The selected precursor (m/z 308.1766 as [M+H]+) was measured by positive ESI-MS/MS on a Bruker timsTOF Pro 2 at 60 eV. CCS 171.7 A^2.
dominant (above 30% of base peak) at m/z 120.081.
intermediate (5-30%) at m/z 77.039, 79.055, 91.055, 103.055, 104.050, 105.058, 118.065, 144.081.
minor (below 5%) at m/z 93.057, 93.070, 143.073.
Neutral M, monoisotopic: 307.1685
What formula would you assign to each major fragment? 144.081 C10H10N+, 120.081 C8H10N+, 118.065 C8H8N+, 105.058 C7H7N+, 104.050 C7H6N+, 103.055 C8H7+, 91.055 C7H7+, 77.039 C6H5+
Neutral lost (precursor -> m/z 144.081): C9H12N2O
Can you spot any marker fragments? 77.039 = phenyl
Suggest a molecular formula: C19H21N3O
Calc. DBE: 11
Detected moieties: amide, aniline nitrogen, benzene ring, indole
What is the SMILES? CN(CC(=O)NCCc1c[nH]c2ccccc12)c1ccccc1
